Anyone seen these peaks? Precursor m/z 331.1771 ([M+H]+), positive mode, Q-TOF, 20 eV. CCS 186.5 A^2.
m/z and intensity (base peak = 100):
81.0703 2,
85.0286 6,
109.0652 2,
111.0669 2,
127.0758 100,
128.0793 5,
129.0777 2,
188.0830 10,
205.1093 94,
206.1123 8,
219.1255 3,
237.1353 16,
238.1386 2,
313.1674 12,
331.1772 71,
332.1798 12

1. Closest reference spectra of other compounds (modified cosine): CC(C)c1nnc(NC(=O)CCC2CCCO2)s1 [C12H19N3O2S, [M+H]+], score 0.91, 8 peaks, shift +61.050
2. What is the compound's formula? C17H22N4O3
3. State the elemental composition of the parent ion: C17H23N4O3+
4. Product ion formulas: 313.1674 C17H21N4O2+, 237.1353 C11H17N4O2+, 205.1093 C10H13N4O+, 188.0830 C10H10N3O+, 127.0758 C7H11O2+
5. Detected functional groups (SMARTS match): amide; benzene ring
6. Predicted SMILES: O=C(CCC1CCCO1)NCc1nc(COc2ccccc2)n[nH]1
7. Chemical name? 3-(oxolan-2-yl)-N-{[3-(phenoxymethyl)-1H-1,2,4-triazol-5-yl]methyl}propanamide
